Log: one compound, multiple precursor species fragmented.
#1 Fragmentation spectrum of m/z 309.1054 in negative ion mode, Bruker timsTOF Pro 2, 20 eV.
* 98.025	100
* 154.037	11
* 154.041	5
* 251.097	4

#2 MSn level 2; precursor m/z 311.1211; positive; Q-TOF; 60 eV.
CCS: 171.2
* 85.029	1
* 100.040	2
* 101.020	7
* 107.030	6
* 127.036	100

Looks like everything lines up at 310.1127 from 309.1054 as [M-H]-, 310.1138 from 311.1211 as [M+H]+ neutral.
FORMULA	C15H16F2N2O3
FRAGMENTS	from the [M-H]- precursor, 98.025 C4H4NO2-
SMILES	O(CC(=O)NC(CC)c1cc(F)ccc1F)c1cc(C)on1
NAME	N-[1-(2,5-difluorophenyl)propyl]-2-[(5-methyl-1,2-oxazol-3-yl)oxy]acetamide
